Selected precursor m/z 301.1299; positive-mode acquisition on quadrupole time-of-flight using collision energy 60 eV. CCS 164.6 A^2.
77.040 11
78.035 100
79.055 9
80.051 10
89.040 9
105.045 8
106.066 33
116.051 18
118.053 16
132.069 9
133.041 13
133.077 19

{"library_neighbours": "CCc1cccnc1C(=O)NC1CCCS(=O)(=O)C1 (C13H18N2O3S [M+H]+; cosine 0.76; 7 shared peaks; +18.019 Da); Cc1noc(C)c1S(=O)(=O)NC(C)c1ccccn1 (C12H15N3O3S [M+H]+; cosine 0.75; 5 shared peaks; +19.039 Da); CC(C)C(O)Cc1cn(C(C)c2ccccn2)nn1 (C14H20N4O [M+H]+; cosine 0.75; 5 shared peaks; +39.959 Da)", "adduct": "[M+H]+", "formula": "C15H16N4O3", "fragments": "133.077 C8H9N2+; 106.066 C7H8N+; 78.035 C5H4N+", "name": "5-[1-(pyridine-2-carbonyl)piperidin-2-yl]-1H-pyrazole-4-carboxylic acid", "smiles": "O=C(O)c1cn[nH]c1C1CCCCN1C(=O)c1ccccn1"}
